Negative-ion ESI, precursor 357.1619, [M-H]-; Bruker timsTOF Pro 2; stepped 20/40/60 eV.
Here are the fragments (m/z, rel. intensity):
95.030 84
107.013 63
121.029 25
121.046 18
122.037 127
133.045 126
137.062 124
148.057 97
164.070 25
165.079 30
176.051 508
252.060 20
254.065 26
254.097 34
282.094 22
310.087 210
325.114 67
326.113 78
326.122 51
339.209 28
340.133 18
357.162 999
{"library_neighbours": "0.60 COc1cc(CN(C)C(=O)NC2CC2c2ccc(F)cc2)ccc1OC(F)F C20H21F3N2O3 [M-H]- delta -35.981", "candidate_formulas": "C20H23FN2O3 (-0.3 ppm), C13H20F2N8O2 (+4.0 ppm), C18H22F4N2O (+6.6 ppm), C17H27ClN2O4 (+9.0 ppm), C21H21F3N2 (+9.8 ppm); 65 CHNOPSFCl formulas within 10 ppm", "formula": "C20H23FN2O3", "smiles": "COc1ccc(CN(C)C(=O)NC2CC2c2ccc(F)cc2)cc1OC", "name": "1-[(3,4-dimethoxyphenyl)methyl]-3-[(1R,2S)-2-(4-fluorophenyl)cyclopropyl]-1-methylurea"}
